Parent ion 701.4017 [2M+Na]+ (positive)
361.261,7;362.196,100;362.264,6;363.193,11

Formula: C19H25N5O
Instrument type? Bruker timsTOF Pro 2
CE: 20 eV
CCS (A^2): 264.9
